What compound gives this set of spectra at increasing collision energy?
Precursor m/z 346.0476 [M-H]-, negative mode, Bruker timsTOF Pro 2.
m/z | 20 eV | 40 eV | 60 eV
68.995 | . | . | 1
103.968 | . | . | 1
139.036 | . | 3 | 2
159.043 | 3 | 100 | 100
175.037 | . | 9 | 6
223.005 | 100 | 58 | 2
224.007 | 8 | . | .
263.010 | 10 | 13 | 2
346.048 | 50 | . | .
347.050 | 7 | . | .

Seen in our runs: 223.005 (C8H6F3O2S-) tops the low-energy scan, 159.043 (C8H6F3-) tops the high-energy scan.
Which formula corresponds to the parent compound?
C13H12F3N3O3S
Structural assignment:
O=S(=O)(Nc1noc(C2CC2)n1)c1ccc(CC(F)(F)F)cc1
What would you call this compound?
N-(5-cyclopropyl-1,2,4-oxadiazol-3-yl)-4-(2,2,2-trifluoroethyl)benzene-1-sulfonamide
